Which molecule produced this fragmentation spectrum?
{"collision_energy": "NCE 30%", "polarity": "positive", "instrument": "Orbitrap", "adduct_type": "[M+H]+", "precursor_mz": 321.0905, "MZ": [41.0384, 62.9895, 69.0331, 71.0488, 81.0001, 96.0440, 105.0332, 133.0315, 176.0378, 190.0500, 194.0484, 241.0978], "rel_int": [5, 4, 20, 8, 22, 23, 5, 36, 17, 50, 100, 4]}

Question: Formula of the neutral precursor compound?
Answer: C15H16N2O4S
Question: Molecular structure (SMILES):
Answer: CS(=O)(=O)C1CCN(C(=O)c2cc(-c3ccccc3)on2)C1
